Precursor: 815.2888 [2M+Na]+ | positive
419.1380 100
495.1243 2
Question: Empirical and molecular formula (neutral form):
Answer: C22H21FN2O4
Question: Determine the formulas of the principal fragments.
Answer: 419.1380 C22H21FN2NaO4+
Question: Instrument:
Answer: Bruker timsTOF Pro 2
Question: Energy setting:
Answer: 20/40/60 eV combined
Question: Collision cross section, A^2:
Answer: 276.6
